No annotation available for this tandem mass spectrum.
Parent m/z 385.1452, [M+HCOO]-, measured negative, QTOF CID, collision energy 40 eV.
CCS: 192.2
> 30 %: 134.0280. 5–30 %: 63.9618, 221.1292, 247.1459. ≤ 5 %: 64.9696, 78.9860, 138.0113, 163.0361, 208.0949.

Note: [M+HCOO]- assumed; M = 385.1452 - 44.9982 = 340.1470 Da.
Elemental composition C16H24N2O4S (+3.9 ppm, RDBE 6), picked from 58 formulas within 10 ppm.
How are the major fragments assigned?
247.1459 C14H19N2O2-, loss of C3H6O4S
221.1292 C12H17N2O2-, loss of C5H8O4S
134.0280 C4H8NO2S-, loss of C13H17NO4
63.9618 O2S-, loss of C17H25N2O4
Each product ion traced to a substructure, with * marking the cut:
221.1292 *N(*)C(=O)NCC(C)Cc1ccc(OC)cc1
134.0280 *N1CCS(=O)(=O)CC1
Formula C16H24N2O4S - structure COc1ccc(CC(C)CNC(=O)N2CCS(=O)(=O)CC2)cc1.
Mirror-image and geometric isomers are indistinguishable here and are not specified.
